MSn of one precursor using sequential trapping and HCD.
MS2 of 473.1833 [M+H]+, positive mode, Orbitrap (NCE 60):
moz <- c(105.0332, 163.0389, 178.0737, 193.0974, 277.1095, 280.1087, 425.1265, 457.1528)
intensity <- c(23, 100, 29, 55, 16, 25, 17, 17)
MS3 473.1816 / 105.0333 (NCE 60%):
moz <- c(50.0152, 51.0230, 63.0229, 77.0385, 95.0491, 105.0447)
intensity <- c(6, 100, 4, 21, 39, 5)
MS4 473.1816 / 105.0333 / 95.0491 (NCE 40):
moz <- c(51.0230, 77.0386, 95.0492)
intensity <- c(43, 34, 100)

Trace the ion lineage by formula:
C26H25N4O5+, minus C19H20N4O4 gives C7H5O+
Empirical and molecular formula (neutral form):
C26H24N4O5
Can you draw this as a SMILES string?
N(C)c1nc(-c2cccc(NC(=O)c3ccc(C(=O)OC)cc3)c2)c2cc(OC)c(OC)cc2n1
Assigned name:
Lotamilast
